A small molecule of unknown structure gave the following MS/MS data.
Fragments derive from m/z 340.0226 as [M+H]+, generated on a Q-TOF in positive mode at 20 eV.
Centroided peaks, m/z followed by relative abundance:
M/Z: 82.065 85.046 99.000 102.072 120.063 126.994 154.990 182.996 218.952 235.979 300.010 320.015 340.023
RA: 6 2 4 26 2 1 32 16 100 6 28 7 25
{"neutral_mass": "339.0144", "precursor_ion": "C12H13ClF2NO4S+", "fragments": "320.015 C12H12ClFNO4S+, 300.010 C12H11ClNO4S+, 235.979 C7H7ClNO4S+, 218.952 C7H4ClO4S+, 102.072 C5H9FN+, 82.065 C5H8N+", "neutral_losses": "FH (hydrogen fluoride) to 320.015", "formula": "C12H12ClF2NO4S", "rdbe": "6", "groups": "carboxylic acid; sulfonamide; benzene ring; aryl chloride", "smiles": "O=C(O)c1ccc(S(=O)(=O)NC2CCCC2(F)F)c(Cl)c1"}
